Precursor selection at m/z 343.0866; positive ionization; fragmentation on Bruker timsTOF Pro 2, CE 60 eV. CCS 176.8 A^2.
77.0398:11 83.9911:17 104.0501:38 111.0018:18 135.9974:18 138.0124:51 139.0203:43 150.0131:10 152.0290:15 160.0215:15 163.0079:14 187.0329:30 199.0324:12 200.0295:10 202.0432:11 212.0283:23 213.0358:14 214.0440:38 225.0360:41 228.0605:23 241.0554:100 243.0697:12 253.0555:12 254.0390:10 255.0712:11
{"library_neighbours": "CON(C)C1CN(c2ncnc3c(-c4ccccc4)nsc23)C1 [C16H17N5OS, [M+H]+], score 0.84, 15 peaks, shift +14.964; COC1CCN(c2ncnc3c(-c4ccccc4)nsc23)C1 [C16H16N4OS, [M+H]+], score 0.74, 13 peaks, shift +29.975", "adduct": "[M+H]+", "candidate_formulas": "C16H14N4O3S (+1.9 ppm), C11H9F3N8O2 (-2.1 ppm), C11H14F4N4O2S (+5.7 ppm); 105 CHNOPSFCl formulas within 10 ppm", "formula": "C16H14N4O3S", "fragments": "241.0554 C12H9N4S+; 214.0440 C11H8N3S+; 138.0124 C5H4N3S+", "smiles": "O=C(O)C1CN(c2ncnc3c(-c4ccccc4)nsc23)CCO1"}
